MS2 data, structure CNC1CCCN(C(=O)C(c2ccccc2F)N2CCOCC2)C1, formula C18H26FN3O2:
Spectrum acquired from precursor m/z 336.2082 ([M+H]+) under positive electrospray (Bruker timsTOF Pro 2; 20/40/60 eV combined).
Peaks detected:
[194.0989,100] = C11H13FNO+
[336.2084,36] = C18H27FN3O2+
[123.0612,9]
[103.0550,9]
[249.1408,8] = C14H18FN2O+
[109.0456,7] = C7H6F+
[150.0723,4] = C9H9FN+
[84.0816,3] = C5H10N+
Collision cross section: 175.3
